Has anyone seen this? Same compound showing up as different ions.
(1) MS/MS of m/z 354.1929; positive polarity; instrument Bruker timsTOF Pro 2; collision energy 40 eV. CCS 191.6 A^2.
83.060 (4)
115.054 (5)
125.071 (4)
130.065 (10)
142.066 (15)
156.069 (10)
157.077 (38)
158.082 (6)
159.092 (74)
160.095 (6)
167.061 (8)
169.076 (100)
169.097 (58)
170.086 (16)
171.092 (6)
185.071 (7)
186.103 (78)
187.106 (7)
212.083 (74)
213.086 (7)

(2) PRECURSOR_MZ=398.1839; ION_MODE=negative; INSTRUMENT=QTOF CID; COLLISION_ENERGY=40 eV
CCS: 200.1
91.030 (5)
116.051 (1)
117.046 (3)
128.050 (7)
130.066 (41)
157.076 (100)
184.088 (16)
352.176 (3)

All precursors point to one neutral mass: 353.1856 from 354.1929 as [M+H]+, 353.1857 from 398.1839 as [M+HCOO]-.
Question: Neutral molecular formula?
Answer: C19H23N5O2
Question: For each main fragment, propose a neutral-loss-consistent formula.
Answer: from the [M+H]+ precursor, 212.083 C12H10N3O+; 186.103 C11H12N3+; 169.097 C8H13N2O2+; 169.076 C11H9N2+; 159.092 C10H11N2+
Question: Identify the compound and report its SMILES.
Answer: CN1CCC(CNC(=O)N2Cc3cnn(-c4ccccc4)c3C2)CC1=O
